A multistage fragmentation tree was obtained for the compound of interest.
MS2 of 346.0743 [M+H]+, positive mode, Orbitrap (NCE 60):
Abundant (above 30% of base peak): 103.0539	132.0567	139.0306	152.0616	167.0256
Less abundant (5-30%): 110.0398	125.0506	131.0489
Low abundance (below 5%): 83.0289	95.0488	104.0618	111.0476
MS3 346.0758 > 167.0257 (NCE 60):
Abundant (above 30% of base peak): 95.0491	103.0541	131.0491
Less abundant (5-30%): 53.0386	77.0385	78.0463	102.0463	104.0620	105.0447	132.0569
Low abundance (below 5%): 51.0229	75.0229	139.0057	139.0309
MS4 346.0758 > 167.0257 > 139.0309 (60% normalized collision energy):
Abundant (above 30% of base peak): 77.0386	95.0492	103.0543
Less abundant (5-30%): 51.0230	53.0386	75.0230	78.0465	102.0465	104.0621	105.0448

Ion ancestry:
C17H14ClFN3O2+ -(C8H6FN3O)-> C9H8ClO+ -(CO)-> C8H8Cl+
From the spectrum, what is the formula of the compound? C17H13ClFN3O2
Predicted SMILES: O=C(Nc1n[nH]c2ccc(F)cc12)C1CCOc2ccc(Cl)cc21
